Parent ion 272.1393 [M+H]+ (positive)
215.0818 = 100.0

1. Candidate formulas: C15H17N3O2 (-0.2 ppm), C7H19ClFN7O (-1.3 ppm), C9H23Cl2N5 (-3.8 ppm); 10 CHNOPSFCl formulas within 5 ppm
2. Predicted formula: C15H17N3O2
3. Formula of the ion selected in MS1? C15H18N3O2+
4. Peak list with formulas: 215.0818 C12H11N2O2+
5. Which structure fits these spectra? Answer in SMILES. c1cc2c(cc1-c1[nH]ncc1CNC1CC1)OCCO2
6. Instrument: Orbitrap ID-X
7. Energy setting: NCE 20%
